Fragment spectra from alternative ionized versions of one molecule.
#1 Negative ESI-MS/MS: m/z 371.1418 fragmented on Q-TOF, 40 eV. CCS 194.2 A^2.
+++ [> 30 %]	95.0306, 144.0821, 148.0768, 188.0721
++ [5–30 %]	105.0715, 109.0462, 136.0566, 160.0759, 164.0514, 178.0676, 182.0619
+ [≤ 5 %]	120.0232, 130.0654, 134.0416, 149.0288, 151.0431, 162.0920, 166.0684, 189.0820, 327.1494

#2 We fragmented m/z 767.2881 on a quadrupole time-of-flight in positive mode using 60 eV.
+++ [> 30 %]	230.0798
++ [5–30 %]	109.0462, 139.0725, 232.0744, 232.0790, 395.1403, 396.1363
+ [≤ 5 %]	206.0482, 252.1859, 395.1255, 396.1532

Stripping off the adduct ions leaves 372.1491 from 371.1418 as [M-H]-; 372.1494 from 767.2881 as [2M+Na]+.
{"formula": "C20H21FN2O4", "fragments": "from the [2M+Na]+ precursor, 232.0744 C11H12FNNaO2+", "smiles": "Cc1ccc(C(=O)NCC(=O)N(CC(=O)O)Cc2ccc(F)cc2)cc1C"}
